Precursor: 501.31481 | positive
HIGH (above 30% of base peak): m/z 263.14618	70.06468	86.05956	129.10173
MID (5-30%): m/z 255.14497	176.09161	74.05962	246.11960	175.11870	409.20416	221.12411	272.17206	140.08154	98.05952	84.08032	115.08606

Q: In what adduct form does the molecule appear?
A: [M+H]+
Q: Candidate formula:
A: C21H40N8O6
Q: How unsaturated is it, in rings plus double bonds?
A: 6
Q: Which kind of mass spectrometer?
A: Orbitrap ID-X
Q: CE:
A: NCE 45
